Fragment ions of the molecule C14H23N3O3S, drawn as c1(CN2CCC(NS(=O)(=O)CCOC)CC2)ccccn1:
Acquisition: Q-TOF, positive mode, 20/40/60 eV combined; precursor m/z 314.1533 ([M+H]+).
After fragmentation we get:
92.0503 14
93.0575 8
111.0919 3
121.0765 16
144.0814 3
146.0984 3
175.1232 33
314.1538 100
Ion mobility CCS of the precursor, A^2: 173.3
